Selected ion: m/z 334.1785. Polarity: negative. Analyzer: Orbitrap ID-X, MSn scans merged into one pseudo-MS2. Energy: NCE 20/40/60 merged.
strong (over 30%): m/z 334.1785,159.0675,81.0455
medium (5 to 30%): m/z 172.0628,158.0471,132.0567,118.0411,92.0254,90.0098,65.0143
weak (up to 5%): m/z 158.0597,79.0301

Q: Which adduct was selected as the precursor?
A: [M-H]-
Q: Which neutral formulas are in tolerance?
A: C18H21N7 (-0.2 ppm), C20H24F3N (-0.9 ppm), C16H30ClNO4 (-1.7 ppm), C15H27F2N3OS (+4.4 ppm); 13 CHNOPSFCl formulas within 5 ppm
Q: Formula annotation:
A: C18H21N7
Q: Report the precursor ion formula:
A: C18H20N7-
Q: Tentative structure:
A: Cc1nccn1-c1cc(NCc2ccnc(N3CCCC3)c2)ncn1
